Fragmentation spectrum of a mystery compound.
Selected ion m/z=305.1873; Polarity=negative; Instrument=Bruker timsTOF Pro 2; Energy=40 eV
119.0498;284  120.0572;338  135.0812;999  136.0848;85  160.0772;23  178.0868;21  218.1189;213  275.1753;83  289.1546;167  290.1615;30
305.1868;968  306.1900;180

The [M-H]- assignment implies a neutral mass of 305.1873 + 1.0073 = 306.1946 Da.
Mass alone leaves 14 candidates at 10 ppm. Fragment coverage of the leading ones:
C17H26N2O3 +0.8 ppm, 92%
C10H26N8OS -1.5 ppm, 75%
C11H27N6O2P +4.1 ppm, 76%
Most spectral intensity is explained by C17H26N2O3; it sits at +0.8 ppm with RDBE 6.
The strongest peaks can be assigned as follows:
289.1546 C16H21N2O3-, loss of CH4
218.1189 C13H16NO2-, loss of morpholine (C4H9NO)
135.0812 C9H11O-, loss of C8H14N2O2
120.0572 C8H8O-, loss of C9H17N2O2
119.0498 C8H7O-, loss of C9H18N2O2
Interpreted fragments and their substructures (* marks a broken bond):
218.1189 *C(C)CNC(=O)c1ccc(C(C)C)cc1O
135.0812 *c1ccc(C(C)C)cc1O
Identified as CC(C)c1ccc(C(=O)NCC(C)N2CCOCC2)c(O)c1 (molecular formula C17H26N2O3).
